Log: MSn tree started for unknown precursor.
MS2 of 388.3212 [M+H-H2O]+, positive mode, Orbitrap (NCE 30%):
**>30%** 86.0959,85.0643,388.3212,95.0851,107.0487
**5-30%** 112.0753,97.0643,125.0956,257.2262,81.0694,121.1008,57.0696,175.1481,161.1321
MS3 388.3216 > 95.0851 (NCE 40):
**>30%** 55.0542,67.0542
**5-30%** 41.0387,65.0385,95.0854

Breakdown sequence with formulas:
C25H42NO2+ -(C18H31NO2)-> C7H11+
Predicted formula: C25H43NO3. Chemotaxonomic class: Piperidines / N-acylpiperidines. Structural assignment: CCCCCC=CC(CCCCCCCC=CC=CC(=O)N1CCCCC1)OO.
